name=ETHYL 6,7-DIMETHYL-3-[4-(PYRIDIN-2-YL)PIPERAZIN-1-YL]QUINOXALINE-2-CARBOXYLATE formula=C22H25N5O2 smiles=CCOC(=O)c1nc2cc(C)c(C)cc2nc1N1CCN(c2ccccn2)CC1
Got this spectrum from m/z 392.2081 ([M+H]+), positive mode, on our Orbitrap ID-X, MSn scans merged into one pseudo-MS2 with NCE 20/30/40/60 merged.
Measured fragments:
392.2075	84
346.1658	38
328.1554	14
272.1394	66
252.1131	31
240.1130	8
234.1026	6
226.0975	5
224.1182	5
200.1181	42
198.1024	17
173.1073	15
157.0759	7
121.0759	100
119.0602	9
107.0601	5
103.0541	6
96.0442	35
78.0337	24
51.0229	12
